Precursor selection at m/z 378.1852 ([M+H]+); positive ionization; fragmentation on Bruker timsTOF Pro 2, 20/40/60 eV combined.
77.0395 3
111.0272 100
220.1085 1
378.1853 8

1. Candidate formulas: C19H27N3O3S (+1.6 ppm), C18H32ClNO3S (-3.2 ppm), C19H30ClF2NS (+6.3 ppm), C12H28FN3O9 (-8.0 ppm), C14H31ClF2N3O2P (-8.3 ppm); 70 CHNOPSFCl formulas within 10 ppm
2. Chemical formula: C19H27N3O3S
3. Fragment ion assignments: 111.0272 C6H7S+
4. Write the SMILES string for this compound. CCOC1(c2nc(C3CCCO3)no2)CCN(Cc2sccc2C)CC1
